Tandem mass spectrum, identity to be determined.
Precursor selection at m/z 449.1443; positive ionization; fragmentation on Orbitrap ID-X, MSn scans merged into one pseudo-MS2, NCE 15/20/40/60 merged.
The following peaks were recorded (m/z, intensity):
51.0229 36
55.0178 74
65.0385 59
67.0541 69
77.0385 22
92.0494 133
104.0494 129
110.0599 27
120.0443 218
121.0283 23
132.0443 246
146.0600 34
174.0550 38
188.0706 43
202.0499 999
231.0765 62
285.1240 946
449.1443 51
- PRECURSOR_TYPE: [M+H]+
- Exact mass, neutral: 448.1358
- Formula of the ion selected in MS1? C21H20F3N4O4+
- Which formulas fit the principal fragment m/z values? 231.0765 C12H11N2O3+; 202.0499 C11H8NO3+; 132.0443 C8H6NO+; 120.0443 C7H6NO+; 104.0494 C7H6N+; 92.0494 C6H6N+; 67.0541 C5H7+; 55.0178 C3H3O+
- Give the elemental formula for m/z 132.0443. C8H6NO+
- The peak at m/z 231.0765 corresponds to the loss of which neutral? C9H9F3N2O
- Neutral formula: C21H19F3N4O4
- rdbe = 13
- Contained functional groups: amide, imide, benzene ring, piperidine, pyrimidine, trifluoromethyl
- What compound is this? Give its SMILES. O=C(c1ccc(N2C(=O)CCC2=O)cc1)N1CCC(Oc2nccc(C(F)(F)F)n2)CC1
